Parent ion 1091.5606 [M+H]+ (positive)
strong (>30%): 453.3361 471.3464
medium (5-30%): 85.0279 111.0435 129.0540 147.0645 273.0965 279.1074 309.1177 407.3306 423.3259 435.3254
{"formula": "C53H86O23", "class": "Lipids and lipid-like molecules / Prenol lipids", "np_class": "Terpenoids; Triterpenoids", "name": "Polygalasaponin F", "smiles": "CC1OC(OC2C(OC(=O)C34CCC(C)(C)CC3C3=CCC5C6(C)CC(O)C(OC7OC(CO)C(O)C(O)C7O)C(C)(CO)C6CCC5(C)C3(C)CC4)OC(CO)C(O)C2O)C(O)C(O)C1OC1OCC(O)C(O)C1O", "instrument": "Orbitrap ID-X", "collision_energy": "NCE 20"}
